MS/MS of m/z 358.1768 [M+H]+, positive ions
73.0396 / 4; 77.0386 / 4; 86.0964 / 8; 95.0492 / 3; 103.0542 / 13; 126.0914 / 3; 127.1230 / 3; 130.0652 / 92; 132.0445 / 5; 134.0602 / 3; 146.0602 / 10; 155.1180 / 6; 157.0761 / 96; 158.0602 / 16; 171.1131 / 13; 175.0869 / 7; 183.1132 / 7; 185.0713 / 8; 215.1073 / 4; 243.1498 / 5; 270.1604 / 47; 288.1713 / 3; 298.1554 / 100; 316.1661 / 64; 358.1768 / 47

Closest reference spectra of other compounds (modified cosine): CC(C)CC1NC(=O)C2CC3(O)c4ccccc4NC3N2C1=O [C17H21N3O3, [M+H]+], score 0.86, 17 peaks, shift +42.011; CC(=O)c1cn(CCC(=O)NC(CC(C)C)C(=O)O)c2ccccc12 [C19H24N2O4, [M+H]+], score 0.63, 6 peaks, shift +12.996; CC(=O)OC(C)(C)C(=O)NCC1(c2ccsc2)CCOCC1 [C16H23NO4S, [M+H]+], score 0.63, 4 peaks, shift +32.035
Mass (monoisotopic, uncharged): 357.1689
Possible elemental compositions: C12H23N9O2S (-0.1 ppm), C19H29ClFNS (+0.6 ppm), C19H23N3O4 (+1.9 ppm), C15H30F2NO2PS (-2.2 ppm); 26 CHNOPSFCl formulas within 5 ppm
Molecular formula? C19H23N3O4
Major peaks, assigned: 316.1661 C17H22N3O3+, 298.1554 C17H20N3O2+, 270.1604 C16H20N3O+, 157.0761 C10H9N2+, 130.0652 C9H8N+
Classification: Indoles and derivatives / Pyrroloindoles
What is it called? Protubonine A
Give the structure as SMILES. CC(=O)N1c2ccccc2C2(O)CC3C(=O)NC(CC(C)C)C(=O)N3C12
Instrument: Orbitrap ID-X, MSn scans merged into one pseudo-MS2
Collision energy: stepped or merged NCE 20/30/40/60
